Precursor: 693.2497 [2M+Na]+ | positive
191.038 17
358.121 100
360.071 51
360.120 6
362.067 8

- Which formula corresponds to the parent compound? C16H21N3O3S
- MS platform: Bruker timsTOF Pro 2
- CE: stepped 20/40/60 eV
- CCS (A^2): 265.2
